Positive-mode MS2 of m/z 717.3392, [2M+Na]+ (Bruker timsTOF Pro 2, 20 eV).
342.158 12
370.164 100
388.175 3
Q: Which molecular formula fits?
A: C20H21N5O
Q: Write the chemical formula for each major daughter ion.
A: 370.164 C20H21N5NaO+
Q: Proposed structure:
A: Cc1ccc(-c2nnn(CC(=O)NC3CC3c3ccccc3C)n2)cc1
